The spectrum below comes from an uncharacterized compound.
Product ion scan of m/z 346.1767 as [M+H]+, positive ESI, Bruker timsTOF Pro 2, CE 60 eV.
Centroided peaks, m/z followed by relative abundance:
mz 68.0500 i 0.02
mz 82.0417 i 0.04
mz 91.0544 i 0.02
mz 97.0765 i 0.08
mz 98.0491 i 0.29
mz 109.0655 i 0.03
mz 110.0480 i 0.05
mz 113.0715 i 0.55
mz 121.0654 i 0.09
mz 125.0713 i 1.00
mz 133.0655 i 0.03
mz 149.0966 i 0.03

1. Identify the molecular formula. C18H23N3O4
2. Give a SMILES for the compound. COc1ccc(C2(C(=O)NCc3cn(C)nc3OC)CC(O)C2)cc1
